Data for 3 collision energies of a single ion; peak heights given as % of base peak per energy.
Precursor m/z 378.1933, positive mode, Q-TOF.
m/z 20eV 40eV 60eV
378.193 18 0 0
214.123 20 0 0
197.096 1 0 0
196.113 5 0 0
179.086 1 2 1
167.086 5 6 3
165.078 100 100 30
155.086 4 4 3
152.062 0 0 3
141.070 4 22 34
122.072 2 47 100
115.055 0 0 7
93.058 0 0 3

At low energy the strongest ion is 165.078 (C7H9N4O+), but at high energy 122.072 (C6H8N3+) outgrows it.
Precursor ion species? [M+H]+
Which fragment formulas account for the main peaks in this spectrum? 214.123 C14H16NO+, 165.078 C7H9N4O+, 141.070 C11H9+, 122.072 C6H8N3+
What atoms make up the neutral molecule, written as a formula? C21H23N5O2
Compound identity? 3-[(naphthalen-1-yl)methoxy]-N-({5H,6H,7H-pyrrolo[2,1-c][1,2,4]triazol-3-yl}methyl)azetidine-1-carboxamide
SMILES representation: O=C(NCc1nnc2n1CCC2)N1CC(OCc2cccc3ccccc23)C1
